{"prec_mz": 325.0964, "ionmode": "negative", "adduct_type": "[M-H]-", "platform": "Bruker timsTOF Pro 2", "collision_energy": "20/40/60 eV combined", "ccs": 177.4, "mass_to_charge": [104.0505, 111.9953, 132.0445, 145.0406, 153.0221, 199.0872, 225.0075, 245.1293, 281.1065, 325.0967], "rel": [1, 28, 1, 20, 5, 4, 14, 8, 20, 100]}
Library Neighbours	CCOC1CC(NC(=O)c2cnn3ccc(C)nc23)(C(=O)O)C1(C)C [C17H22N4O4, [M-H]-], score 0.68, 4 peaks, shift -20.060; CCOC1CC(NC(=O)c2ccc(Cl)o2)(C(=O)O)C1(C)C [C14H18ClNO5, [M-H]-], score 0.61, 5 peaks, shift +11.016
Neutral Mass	326.1033
Candidate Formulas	C15H19ClN2O4 (+1.0 ppm), C15H22Cl2F2O (+6.4 ppm), C16H14N4O4 (+6.7 ppm), C10H16F6N2O3 (-8.7 ppm); 63 CHNOPSFCl formulas within 10 ppm
Formula	C15H19ClN2O4
Groups	carboxylic acid, amide, pyridine, aryl chloride
Name	1-(3-chloropyridine-4-amido)-3-ethoxy-2,2-dimethylcyclobutane-1-carboxylic acid
Smiles	N(C(=O)c1ccncc1Cl)C1(C(=O)O)CC(OCC)C1(C)C
